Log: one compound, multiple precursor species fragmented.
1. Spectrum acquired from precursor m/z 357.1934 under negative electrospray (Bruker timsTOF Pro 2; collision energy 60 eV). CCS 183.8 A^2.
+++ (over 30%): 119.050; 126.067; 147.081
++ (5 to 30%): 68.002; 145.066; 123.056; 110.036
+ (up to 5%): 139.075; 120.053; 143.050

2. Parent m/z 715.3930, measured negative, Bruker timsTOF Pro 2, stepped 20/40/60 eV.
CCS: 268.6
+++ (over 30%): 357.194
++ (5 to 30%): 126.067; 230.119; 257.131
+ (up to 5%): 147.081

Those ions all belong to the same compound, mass 358.2007 from 357.1934 as [M-H]-; 358.2001 from 715.3930 as [2M-H]-.
1. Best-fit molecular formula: C19H26N4O3
2. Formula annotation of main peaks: from the [2M-H]- precursor, 357.194 C19H25N4O3-, 230.119 C14H16NO2-, 126.067 C5H8N3O-
3. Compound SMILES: CN(C)Cc1nc(C(C)(C)NC(=O)C2CCCc3c(O)cccc32)no1
